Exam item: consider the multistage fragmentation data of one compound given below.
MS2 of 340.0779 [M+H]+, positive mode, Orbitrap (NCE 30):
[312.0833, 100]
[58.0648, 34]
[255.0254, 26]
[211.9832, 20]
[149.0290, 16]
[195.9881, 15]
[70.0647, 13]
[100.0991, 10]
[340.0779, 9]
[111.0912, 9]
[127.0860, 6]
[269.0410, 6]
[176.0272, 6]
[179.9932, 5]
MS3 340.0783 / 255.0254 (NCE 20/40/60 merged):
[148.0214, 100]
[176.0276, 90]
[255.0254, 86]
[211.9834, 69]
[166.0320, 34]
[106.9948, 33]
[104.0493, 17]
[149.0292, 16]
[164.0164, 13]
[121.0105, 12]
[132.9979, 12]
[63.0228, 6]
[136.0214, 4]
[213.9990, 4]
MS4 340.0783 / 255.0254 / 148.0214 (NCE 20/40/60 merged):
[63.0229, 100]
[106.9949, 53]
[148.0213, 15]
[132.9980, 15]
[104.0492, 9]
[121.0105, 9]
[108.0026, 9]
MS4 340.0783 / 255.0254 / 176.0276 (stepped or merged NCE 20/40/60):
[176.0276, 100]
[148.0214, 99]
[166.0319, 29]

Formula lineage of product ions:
C14H18N3O3S2+, minus C4H7NO gives C10H11N2O2S2+, minus C2H5NO2S gives C8H6NS+
Formula	C14H17N3O3S2
Smiles	CCC1C(=O)NCCN1S(=O)(=O)c1ccc2nc(C)sc2c1
